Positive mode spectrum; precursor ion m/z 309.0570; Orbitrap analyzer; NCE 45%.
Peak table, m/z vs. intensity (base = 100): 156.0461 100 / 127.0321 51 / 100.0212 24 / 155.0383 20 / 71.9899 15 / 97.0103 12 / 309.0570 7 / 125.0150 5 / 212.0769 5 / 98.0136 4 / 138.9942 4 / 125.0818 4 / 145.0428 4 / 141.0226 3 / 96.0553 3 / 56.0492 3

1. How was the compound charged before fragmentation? [M+H]+
2. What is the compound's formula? C13H13ClN4OS
3. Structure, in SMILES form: O=C(CSC1=NNC2=NCCCN21)c1ccc(Cl)cc1
